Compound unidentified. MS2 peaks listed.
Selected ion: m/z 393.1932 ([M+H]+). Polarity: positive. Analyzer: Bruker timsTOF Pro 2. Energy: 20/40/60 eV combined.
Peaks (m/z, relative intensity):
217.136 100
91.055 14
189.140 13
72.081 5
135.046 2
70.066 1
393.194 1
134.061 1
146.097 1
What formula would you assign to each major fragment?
217.136 C13H17N2O+, 189.140 C12H17N2+, 91.055 C7H7+, 72.081 C4H10N+
Q: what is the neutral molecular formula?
C22H24N4O3
Ring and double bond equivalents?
13
Please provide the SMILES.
o1nc(CN(C)C2CCN(Cc3ccccc3)C2=O)nc1-c1ccc(OC)cc1
